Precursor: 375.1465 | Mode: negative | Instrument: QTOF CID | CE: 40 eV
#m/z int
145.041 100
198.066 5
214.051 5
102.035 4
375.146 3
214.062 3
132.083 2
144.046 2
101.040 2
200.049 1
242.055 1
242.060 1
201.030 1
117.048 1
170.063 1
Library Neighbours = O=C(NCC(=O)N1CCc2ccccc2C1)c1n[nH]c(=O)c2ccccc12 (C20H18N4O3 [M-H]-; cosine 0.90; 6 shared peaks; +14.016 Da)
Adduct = [M-H]-
Formula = C21H20N4O3
Fragments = 214.062 C11H8N3O2-, 198.066 C11H8N3O-, 145.041 C8H5N2O-, 102.035 C7H4N-
Smiles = CC(NC(=O)c1n[nH]c(=O)c2ccccc12)C(=O)N1c2ccccc2CC1C
